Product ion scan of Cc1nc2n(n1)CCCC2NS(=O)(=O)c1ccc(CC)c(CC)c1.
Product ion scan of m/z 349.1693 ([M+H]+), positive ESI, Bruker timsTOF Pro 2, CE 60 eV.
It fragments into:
m/z	abundance	ion
136.0881	100	C7H10N3+
105.0709	53	C8H9+
91.0552	21	C7H7+
103.0552	14	C8H7+
79.0547	13
77.0392	9	C6H5+
68.0507	9	C4H6N+
108.0820	4
117.0703	4	C9H9+
95.0609	3	C5H7N2+
134.0719	3	C7H8N3+
84.0562	3	C3H6N3+
